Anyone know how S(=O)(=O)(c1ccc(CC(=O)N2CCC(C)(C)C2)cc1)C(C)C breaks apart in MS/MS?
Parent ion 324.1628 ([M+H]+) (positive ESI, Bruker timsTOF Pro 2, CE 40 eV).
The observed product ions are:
[217.147, 100%] [C14H19NO+]
[126.092, 62%] [C7H12NO+]
[83.086, 18%] [C6H11+]
[282.116, 11%] [C14H20NO3S+]
[84.083, 9%] [C5H10N+]
[98.097, 5%] [C6H12N+]
[97.065, 5%] [C6H9O+]
[100.113, 4%] [C6H14N+]
[91.055, 2%] [C7H7+]
